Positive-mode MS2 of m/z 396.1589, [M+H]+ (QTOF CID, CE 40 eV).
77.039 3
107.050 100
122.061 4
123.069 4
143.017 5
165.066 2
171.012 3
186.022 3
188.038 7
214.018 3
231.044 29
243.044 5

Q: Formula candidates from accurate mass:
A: C18H25N3O5S (+0.3 ppm), C14H21N9O3S (+7.1 ppm), C14H26F4NO5P (+8.0 ppm), C23H25NO3S (-9.8 ppm); 118 CHNOPSFCl formulas within 10 ppm
Q: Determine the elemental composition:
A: C18H25N3O5S
Q: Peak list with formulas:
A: 188.038 C7H10NO3S+; 186.022 C7H8NO3S+; 171.012 C7H7O3S+; 143.017 C6H7O2S+; 123.069 C7H9NO+; 122.061 C7H8NO+; 107.050 C7H7O+; 77.039 C6H5+
Q: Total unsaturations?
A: 8
Q: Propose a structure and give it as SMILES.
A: CC(C)Oc1ccc(CNC(=O)N2CC3(C2)C(C(N)=O)CCS3(=O)=O)cc1
